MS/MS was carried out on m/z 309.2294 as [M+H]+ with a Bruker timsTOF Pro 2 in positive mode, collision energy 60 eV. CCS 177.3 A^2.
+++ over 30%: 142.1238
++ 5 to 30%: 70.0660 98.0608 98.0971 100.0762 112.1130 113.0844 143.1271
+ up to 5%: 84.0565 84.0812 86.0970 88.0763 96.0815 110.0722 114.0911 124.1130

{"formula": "C16H28N4O2", "smiles": "CCC1CN(C(C)C(=O)Nc2ccnn2C(C)CC)CCO1", "name": "N-[1-(butan-2-yl)-1H-pyrazol-5-yl]-2-(2-ethylmorpholin-4-yl)propanamide"}
